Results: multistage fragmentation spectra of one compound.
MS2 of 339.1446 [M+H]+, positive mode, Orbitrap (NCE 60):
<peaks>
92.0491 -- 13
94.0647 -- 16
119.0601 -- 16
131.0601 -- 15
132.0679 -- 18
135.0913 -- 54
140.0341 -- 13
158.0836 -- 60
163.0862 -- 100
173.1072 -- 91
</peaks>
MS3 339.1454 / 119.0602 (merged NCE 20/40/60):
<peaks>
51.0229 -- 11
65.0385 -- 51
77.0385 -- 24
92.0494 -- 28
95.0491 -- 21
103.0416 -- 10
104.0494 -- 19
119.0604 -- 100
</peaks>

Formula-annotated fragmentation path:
C18H19N4O3+, minus C11H12N2O3 gives C7H7N2+
Formula	C18H18N4O3
Smiles	CC(C)C(NC(=O)c1ccc(C(=O)O)cn1)c1nc2ccccc2[nH]1
